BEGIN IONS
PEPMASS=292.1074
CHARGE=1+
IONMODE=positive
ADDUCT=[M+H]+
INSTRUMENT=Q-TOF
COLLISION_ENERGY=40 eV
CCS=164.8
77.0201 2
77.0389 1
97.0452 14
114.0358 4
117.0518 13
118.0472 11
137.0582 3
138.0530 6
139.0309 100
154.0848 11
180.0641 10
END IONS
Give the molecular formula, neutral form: C12H13F4N3O
Q: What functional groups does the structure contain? urea, pyridine, piperidine, trifluoromethyl, aryl fluoride
Give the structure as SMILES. O=C(Nc1ccncc1F)N1CCC(C(F)(F)F)CC1
